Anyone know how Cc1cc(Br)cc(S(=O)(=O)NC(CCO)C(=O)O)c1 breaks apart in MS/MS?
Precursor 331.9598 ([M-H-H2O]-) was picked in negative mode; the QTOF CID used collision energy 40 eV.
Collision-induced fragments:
mz <- c(78.9183, 168.9663, 182.9806, 232.9265, 273.9536)
intensity <- c(100, 5, 6, 57, 55)
assignment <- c("Br-", "C7H6Br-", NA, "C7H6BrO2S-", "C9H9BrNO2S-")
Ion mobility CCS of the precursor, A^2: 174.3
